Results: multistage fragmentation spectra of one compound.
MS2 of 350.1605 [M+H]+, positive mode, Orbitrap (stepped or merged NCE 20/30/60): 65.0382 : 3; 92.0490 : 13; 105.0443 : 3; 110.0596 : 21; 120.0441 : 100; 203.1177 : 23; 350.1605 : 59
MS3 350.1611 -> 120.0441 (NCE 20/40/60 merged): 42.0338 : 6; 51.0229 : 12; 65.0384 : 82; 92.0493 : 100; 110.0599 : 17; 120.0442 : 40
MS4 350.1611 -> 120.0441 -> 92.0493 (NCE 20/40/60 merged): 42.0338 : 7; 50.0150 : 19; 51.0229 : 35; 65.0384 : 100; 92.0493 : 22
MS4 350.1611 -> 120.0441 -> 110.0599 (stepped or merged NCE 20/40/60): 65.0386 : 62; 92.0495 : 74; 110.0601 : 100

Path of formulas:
C19H20N5O2+ -(C12H14N4O)-> C7H6NO+ -(CO)-> C6H6N+
Q: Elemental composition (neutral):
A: C19H19N5O2
Q: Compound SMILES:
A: Cc1ccc(C(=O)N2CCCCC2c2nc(-c3cccnc3)no2)cn1
